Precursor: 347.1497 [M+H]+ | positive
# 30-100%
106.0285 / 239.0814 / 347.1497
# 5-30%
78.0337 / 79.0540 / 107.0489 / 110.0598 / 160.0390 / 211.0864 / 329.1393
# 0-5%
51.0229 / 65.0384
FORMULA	C20H18N4O2
FRAGMENTS	239.0814 C14H11N2O2+, 211.0864 C13H11N2O+, 106.0285 C6H4NO+
SMILES	Cc1ccnc(NC(=O)c2cccc(NC(=O)c3cccnc3)c2C)c1
INSTRUMENT	Orbitrap ID-X, MSn scans merged into one pseudo-MS2
COLLISION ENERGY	NCE 15/20/40/60 merged
